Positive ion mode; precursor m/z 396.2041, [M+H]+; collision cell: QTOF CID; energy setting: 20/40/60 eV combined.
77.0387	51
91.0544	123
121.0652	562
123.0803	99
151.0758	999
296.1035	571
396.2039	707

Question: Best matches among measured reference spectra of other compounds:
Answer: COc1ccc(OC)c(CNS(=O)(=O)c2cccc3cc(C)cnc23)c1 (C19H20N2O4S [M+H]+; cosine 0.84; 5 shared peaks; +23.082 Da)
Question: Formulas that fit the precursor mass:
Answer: C21H25N5O3 (+2.7 ppm), C21H33NO2S2 (+3.9 ppm), C17H31ClFN3O4 (-4.8 ppm); 62 CHNOPSFCl formulas within 10 ppm
Question: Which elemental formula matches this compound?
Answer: C21H25N5O3
Question: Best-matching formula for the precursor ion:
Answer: C21H26N5O3+
Question: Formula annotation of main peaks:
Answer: 296.1035 C16H14N3O3+, 151.0758 C9H11O2+, 121.0652 C8H9O+
Question: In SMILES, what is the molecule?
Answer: COc1ccc(Cn2ncc3cc(C(=O)N(C)C4CCNC4)cnc32)c(OC)c1
